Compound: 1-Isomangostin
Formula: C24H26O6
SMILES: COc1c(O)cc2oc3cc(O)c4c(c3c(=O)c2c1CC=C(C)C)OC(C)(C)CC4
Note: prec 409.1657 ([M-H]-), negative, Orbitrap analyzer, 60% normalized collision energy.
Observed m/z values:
mz,intensity
121.029,3
165.018,2
283.024,28
295.024,100
321.076,6
337.071,4
338.079,2
339.086,14
351.086,36
